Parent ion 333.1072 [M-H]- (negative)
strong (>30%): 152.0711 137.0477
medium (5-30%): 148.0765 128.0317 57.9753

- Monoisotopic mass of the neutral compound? 334.1151
- What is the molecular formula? C17H19FN2O2S
- Fragment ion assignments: 152.0711 C8H10NO2-; 137.0477 C7H7NO2-; 57.9753 CNS-
- Calculate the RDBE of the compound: 9
- Give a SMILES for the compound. COc1cc(NC(=S)NCCc2ccc(F)cc2)cc(OC)c1
- Name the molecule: 1-(3,5-dimethoxyphenyl)-3-[2-(4-fluorophenyl)ethyl]thiourea
- MS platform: Orbitrap ID-X
- CE: NCE 60%
